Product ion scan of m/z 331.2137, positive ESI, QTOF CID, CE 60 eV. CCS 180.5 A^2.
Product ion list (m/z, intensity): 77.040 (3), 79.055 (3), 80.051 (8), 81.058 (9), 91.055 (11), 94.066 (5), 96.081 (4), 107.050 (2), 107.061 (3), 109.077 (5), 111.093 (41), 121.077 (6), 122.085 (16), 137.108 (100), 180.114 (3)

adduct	[M+H]+
formula	C18H26N4O2
smiles	CCOc1ccccc1CNC(=O)NC(C)c1c(C)nn(C)c1C
